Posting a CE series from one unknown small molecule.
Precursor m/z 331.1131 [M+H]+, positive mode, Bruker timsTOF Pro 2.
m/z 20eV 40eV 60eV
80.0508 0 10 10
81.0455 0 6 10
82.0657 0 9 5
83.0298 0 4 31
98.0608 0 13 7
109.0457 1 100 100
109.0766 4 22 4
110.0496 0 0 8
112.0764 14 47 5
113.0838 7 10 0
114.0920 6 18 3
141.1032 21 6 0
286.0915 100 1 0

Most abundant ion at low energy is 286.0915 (C13H17FNO3S+); at high energy it is 109.0457 (C7H6F+).
fragments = 286.0915 C13H17FNO3S+; 141.1032 C7H13N2O+; 114.0920 C6H12NO+; 112.0764 C6H10NO+; 109.0766 C6H9N2+; 109.0457 C7H6F+; 98.0608 C5H8NO+
formula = C14H19FN2O4S
smiles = COCC1(C(N)=O)CCCN1S(=O)(=O)c1cc(F)ccc1C
name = 1-(5-fluoro-2-methylbenzenesulfonyl)-2-(methoxymethyl)pyrrolidine-2-carboxamide
